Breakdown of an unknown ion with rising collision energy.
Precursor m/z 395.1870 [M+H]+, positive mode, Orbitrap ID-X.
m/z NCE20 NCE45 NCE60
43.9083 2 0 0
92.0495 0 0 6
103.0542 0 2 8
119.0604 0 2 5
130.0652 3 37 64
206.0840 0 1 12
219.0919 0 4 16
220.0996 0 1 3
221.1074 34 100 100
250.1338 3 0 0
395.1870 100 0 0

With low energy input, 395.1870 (C25H23N4O+) is the prominent product ion; with high energy input, 221.1074 (C15H13N2+) is.
Major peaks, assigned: 221.1074 C15H13N2+; 219.0919 C15H11N2+; 130.0652 C9H8N+
Identify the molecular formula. C25H22N4O
Assigned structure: O=C(Cn1ccc2ccccc21)NC(Cc1ccccc1)c1nc2ccccc2[nH]1
